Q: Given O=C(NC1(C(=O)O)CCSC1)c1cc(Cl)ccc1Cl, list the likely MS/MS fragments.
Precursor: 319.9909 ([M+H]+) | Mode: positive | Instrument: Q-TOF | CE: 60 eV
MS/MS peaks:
intense [over 30%]	172.9554 [C7H3Cl2O+] 144.9609 [C6H3Cl2+] 108.9843 [C6H2Cl+]
moderate [5 to 30%]	176.9560 172.9678 85.0114 [C4H5S+]
faint [up to 5%]	102.0375 [C4H8NS+] 74.0150 [C6H2+]
